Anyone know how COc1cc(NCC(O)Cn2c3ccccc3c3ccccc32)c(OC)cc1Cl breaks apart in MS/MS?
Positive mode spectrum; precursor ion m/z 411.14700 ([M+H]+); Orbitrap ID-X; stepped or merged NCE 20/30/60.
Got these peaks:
135.04407   2; 147.06796   2; 166.08616   2; 172.01559   4; 180.08075   100; 185.02367   10; 191.07266   4; 200.04726   15; 204.08045   3; 205.08876   3; 206.09648   27; 214.04187   6; 224.10707   12; 226.06299   3; 324.02093   3; 411.14683   34
